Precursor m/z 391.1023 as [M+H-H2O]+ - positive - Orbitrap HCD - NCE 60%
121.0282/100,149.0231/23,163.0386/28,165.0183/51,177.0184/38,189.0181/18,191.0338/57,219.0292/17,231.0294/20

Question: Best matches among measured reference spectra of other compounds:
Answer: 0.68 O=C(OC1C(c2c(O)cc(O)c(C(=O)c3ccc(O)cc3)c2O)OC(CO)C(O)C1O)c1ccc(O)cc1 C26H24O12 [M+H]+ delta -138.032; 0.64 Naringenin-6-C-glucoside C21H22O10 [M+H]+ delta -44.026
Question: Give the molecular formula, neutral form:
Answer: C19H20O10
Question: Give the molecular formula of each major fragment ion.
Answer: 191.0338 C10H7O4+; 177.0184 C9H5O4+; 165.0183 C8H5O4+; 163.0386 C9H7O3+; 121.0282 C7H5O2+
Question: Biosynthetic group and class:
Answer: Polyketides; Phloroglucinols
Question: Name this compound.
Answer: Iriflophenone 3-C-glucoside
Question: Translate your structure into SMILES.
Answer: O=C(c1ccc(O)cc1)c1c(O)cc(O)c(C2OC(CO)C(O)C(O)C2O)c1O
Question: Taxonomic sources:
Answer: Aquilaria sinensis
